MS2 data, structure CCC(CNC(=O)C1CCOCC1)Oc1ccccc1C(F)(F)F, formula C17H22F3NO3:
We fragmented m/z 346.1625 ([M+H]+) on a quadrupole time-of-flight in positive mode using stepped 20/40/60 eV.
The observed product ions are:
intense (above 30% of base peak): 184.134 [C10H18NO2+] / 194.098 / 346.163 [C17H23F3NO3+]. moderate (5-30%): 85.066 [C5H9O+] / 113.060 [C6H9O2+] / 326.157 [C17H22F2NO3+] / 72.082 [C4H10N+] / 234.111 [C11H15F3NO+] / 130.087 [C6H12NO2+] / 67.055 [C5H7+]. faint (below 5%): 132.045 / 174.093.
